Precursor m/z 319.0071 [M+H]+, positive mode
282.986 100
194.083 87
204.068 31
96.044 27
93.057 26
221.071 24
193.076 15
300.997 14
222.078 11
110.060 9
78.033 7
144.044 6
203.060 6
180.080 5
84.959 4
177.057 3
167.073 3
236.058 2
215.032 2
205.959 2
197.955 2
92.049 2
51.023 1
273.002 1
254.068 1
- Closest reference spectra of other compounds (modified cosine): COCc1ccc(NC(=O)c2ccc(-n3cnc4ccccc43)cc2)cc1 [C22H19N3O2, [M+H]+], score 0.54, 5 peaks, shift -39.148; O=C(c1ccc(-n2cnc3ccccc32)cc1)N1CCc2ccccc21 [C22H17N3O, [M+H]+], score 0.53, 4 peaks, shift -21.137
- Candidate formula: C14H11BrN2O2
- Compound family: Indolines
- Which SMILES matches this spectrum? O=C1Nc2ccc(Br)cc2C1(O)Cc1ccccn1
- Which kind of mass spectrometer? Orbitrap ID-X
- Which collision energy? 60% (normalized)
